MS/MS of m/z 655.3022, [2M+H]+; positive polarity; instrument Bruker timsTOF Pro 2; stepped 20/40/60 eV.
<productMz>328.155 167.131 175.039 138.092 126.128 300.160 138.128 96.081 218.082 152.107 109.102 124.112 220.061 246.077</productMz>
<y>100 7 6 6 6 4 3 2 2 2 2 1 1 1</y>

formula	C19H21NO4
fragments	328.155 C19H22NO4+; 175.039 C10H7O3+; 167.131 C10H17NO+
smiles	O=C(COc1ccc2ccc(=O)oc2c1)N1CCCC(C2CC2)C1
